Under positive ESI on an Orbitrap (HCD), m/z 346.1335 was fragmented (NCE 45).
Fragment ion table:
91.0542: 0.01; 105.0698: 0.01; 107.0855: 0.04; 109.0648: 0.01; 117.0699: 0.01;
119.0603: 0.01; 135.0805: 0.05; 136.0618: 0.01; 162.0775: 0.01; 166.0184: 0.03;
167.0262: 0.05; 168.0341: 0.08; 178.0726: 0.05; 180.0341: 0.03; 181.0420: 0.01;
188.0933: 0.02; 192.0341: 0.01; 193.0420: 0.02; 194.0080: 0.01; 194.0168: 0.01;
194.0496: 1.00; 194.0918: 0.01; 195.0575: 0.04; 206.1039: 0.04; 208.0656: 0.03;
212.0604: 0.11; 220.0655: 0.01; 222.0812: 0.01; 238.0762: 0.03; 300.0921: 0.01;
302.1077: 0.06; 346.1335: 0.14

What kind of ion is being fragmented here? [M+H]+
Write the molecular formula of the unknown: C16H19N5O2S
Candidate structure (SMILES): c1cc(OCCn2c(SCCO)nc3c(N)ncnc32)ccc1C
